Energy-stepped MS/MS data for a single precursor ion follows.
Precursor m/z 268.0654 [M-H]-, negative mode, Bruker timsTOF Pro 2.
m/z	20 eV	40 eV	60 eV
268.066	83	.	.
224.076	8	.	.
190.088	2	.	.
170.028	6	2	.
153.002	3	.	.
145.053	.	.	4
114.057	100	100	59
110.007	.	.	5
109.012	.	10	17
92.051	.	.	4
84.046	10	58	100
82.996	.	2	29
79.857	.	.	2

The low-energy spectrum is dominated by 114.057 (C5H8NO2-), the high-energy spectrum by 84.046 (C4H6NO-).
Molecular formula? C12H15NO4S. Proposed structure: O=C(O)CC(NC(=O)C1CCOC1)c1cccs1.
